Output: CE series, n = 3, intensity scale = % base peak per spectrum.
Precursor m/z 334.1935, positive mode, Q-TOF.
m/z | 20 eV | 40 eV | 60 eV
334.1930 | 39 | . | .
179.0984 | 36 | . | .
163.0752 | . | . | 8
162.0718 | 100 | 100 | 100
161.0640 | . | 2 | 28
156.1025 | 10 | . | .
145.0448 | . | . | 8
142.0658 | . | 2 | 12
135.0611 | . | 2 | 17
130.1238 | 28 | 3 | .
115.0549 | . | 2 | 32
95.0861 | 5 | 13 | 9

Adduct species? [M+H]+
Write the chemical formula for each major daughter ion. 179.0984 C10H12FN2+; 162.0718 C10H9FN+; 161.0640 C10H8FN+; 156.1025 C8H14NO2+; 130.1238 C7H16NO+; 95.0861 C7H11+
Elemental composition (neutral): C18H24FN3O2
Structure, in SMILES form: CC1CC(CNC(=O)NCCc2c[nH]c3ccc(F)cc23)CCO1
